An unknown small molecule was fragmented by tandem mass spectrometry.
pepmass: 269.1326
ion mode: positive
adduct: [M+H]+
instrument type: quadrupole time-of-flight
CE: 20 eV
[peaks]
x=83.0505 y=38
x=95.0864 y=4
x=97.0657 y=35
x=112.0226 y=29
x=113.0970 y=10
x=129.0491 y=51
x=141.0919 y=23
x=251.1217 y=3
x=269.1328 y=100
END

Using [M+H]+, the arithmetic 269.1326 - 1.0073 gives 268.1253 Da for M.
10 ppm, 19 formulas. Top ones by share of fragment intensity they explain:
C10H21FN2O3S -1.4 ppm, 84%
C13H20N2O2S +2.9 ppm, 100%
C11H22FO4P +5.0 ppm, 85%
C15H21ClO2 +8.6 ppm, 59%
The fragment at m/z 112.0226 argues against C11H22FO4P, since only C13H20N2O2S gives a fit, namely C5H6NS+.
Record: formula C13H20N2O2S; mass accuracy +2.9 ppm; RDBE 5; chosen by fragment support.
Fragments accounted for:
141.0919 C8H13O2+, loss of C5H8N2S
129.0491 C5H9N2S+, loss of C8H12O2
112.0226 C5H6NS+, loss of C8H15NO2
97.0657 C6H9O+, loss of C7H12N2OS
83.0505 C5H7O+, loss of C8H14N2OS
The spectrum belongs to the C13H20N2O2S compound C(NC(=O)C(C)C1CCOCC1)c1nc(C)cs1.
